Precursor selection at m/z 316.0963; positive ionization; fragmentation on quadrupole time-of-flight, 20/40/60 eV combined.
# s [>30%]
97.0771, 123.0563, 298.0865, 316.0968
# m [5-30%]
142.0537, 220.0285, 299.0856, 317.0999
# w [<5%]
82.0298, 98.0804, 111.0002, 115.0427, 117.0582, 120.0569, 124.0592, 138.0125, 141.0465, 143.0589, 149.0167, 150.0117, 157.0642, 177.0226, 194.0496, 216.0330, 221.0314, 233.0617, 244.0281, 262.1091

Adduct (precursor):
[M+H]+
Elemental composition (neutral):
C15H14ClN5O
Annotated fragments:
298.0865 C15H13ClN5+, 220.0285 C10H7ClN3O+, 177.0226 C9H6ClN2+, 97.0771 C5H9N2+
What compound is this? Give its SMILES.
Cc1c(C(=O)Nc2ccn(-c3ccccc3Cl)n2)cnn1C
